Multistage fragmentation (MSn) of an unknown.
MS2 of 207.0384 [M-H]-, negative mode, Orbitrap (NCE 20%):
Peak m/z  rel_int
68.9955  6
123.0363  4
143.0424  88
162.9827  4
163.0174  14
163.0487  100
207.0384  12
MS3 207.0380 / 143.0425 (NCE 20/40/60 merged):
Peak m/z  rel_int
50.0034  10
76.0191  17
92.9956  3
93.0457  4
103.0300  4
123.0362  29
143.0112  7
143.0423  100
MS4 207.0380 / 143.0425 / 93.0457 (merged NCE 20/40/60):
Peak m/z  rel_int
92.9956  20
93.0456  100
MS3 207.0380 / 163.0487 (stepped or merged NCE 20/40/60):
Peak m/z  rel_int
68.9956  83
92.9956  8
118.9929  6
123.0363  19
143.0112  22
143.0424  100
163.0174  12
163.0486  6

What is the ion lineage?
C7H6F3N2O2-, minus CHFO2 gives C6H5F2N2-, minus CF2 gives C5H5N2-
C7H6F3N2O2-, minus CO2 gives C6H6F3N2-
1. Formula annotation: C7H7F3N2O2
2. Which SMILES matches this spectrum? Cc1cc(C(F)(F)F)nn1CC(=O)O
